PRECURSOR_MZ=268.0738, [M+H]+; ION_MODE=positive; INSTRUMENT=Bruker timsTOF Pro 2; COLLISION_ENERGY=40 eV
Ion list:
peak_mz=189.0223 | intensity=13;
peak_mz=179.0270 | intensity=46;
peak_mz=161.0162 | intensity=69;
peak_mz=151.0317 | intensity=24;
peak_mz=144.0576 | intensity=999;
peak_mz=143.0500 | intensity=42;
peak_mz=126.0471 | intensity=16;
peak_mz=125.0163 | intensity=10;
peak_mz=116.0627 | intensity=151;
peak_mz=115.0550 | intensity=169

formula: C13H14ClNO3
smiles: O=C(O)CCNC(=O)C1CC1c1ccccc1Cl
